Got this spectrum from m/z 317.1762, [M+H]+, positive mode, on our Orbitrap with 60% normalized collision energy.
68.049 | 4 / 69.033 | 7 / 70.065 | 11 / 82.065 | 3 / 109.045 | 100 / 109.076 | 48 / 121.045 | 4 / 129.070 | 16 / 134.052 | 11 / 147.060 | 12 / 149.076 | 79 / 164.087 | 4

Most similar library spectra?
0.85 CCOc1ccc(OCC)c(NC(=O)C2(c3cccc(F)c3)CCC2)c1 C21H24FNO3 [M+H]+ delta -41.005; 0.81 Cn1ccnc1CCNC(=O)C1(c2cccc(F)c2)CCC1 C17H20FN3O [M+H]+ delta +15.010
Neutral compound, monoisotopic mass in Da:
316.1699
Possible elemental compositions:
C9H25FN6O3S (-1.2 ppm), C17H21FN4O (-3.2 ppm), C11H26ClFN4O3 (+3.7 ppm), C9H23ClF2N8 (-4.1 ppm); 14 CHNOPSFCl formulas within 5 ppm
Write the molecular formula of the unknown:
C17H21FN4O
Substructure-indicative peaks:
109.045 = fluorobenzyl, 70.065 = pyrrolinium (proline/pyrrolidine immonium)
Compound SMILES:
c1cc(C2CCCN2C(=O)NCCc2cnn(C)c2)ccc1F
